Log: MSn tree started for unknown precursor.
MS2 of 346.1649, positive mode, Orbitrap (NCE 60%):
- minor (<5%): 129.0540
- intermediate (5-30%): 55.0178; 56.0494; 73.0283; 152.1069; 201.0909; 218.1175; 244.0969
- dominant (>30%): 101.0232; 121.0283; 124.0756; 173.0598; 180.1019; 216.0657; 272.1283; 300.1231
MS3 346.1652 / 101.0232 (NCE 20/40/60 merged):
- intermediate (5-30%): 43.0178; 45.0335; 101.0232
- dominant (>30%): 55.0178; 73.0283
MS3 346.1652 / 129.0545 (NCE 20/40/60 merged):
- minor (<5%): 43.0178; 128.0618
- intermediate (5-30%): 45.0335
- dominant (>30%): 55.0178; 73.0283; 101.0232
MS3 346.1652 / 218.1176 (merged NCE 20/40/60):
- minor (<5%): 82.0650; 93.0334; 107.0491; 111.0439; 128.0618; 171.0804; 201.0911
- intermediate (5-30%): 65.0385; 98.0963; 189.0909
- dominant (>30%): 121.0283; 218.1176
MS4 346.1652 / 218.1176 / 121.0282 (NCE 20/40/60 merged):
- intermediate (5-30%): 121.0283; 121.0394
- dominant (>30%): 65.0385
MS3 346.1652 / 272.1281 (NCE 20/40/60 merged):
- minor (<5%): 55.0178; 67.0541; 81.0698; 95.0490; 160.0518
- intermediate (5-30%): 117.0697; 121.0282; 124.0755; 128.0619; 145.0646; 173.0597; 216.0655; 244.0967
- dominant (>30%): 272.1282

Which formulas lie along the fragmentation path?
C19H24NO5+, minus C15H19NO2 gives C4H5O3+
C19H24NO5+, minus C13H15NO2 gives C6H9O3+
C19H24NO5+, minus C6H8O3 gives C13H16NO2+, minus C6H11N gives C7H5O2+
C19H24NO5+, minus C3H6O2 gives C16H18NO3+
1. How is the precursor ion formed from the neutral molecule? [M+H]+
2. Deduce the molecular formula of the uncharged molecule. C19H23NO5
3. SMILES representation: CCOC(=O)CCC(=O)N1CCC2(CC1)CC(=O)c1ccccc1O2
